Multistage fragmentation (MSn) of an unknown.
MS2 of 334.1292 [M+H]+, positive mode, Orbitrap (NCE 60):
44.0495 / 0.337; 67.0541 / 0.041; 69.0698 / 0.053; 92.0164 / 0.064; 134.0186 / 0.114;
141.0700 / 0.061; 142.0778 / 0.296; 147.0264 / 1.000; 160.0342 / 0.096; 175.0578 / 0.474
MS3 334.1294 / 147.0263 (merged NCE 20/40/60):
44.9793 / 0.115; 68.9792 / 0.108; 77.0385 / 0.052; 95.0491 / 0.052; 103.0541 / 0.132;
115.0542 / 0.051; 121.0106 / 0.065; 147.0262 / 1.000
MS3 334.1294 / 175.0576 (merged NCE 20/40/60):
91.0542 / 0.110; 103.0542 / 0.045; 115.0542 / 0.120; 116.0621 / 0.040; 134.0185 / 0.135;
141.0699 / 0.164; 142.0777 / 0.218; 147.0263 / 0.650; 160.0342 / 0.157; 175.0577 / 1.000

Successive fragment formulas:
C18H24NOS2+, minus C9H17NOS gives C9H7S+
C18H24NOS2+, minus C7H13NOS gives C11H11S+
FORMULA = C18H23NOS2
SMILES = CC(Cc1csc2ccccc12)NC(=O)CSC1CCCC1
